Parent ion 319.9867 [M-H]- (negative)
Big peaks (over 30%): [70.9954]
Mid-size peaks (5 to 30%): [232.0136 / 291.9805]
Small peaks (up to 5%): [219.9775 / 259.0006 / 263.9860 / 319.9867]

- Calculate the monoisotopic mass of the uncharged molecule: 320.9950
- Which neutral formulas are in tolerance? C11H9F2NO4S2 (-0.4 ppm), C14H8FNO3S2 (+3.2 ppm), C11H7ClF3N3OS (-3.3 ppm), C10H8FNO8S (-4.6 ppm); 37 CHNOPSFCl formulas within 5 ppm
- Which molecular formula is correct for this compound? C11H7ClF3N3OS
- Give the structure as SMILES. Cc1nnsc1C(=O)Nc1cc(C(F)(F)F)ccc1Cl
- Instrument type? Orbitrap ID-X
- CE: 30% (normalized)
